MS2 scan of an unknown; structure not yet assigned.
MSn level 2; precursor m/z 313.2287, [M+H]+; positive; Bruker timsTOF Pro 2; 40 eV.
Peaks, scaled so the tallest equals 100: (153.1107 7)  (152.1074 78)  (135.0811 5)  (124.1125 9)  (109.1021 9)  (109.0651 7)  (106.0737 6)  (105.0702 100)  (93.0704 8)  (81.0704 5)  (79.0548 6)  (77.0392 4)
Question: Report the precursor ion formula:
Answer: C20H29N2O+
Question: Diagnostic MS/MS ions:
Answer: 77.0392 = phenyl
Question: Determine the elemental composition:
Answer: C20H28N2O
Question: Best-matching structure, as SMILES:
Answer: Cc1ccc(CN(C(=O)CC2CC3CCC(C2)N3)C2CC2)cc1
